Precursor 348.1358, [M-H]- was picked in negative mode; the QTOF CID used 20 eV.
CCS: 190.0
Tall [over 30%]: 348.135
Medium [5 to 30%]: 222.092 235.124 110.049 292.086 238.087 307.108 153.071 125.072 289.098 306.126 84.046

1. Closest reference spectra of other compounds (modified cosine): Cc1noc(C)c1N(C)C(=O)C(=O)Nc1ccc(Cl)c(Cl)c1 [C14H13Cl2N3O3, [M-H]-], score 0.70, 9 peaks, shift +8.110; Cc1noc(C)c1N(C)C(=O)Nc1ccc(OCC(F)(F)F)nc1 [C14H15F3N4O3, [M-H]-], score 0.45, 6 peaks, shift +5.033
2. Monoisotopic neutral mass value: 349.1426
3. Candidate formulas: C20H19N3O3 (+1.2 ppm), C10H17F2N9O3 (+2.4 ppm), C18H24NO4P (-3.5 ppm), C10H17F6N7 (-5.4 ppm); 64 CHNOPSFCl formulas within 10 ppm
4. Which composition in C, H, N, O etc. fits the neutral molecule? C20H19N3O3
5. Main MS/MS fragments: 306.126 C18H16N3O2-; 238.087 C15H12NO2-; 153.071 C12H9-; 125.072 C6H9N2O-; 110.049 C5H6N2O-
6. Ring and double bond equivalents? 13
7. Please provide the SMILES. Cc1noc(C)c1N(C)C(=O)C(=O)Nc1ccc(-c2ccccc2)cc1
